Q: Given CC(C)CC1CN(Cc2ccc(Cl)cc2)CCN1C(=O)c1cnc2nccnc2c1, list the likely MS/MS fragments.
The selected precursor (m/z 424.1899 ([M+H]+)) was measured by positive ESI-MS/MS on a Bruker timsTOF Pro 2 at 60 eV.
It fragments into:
* 89.0397/7.3
* 90.0471/2.3
* 99.0007/3.9
* 103.0298/3.0
* 125.0161/100.0
* 130.0410/3.7
* 158.0357/3.2
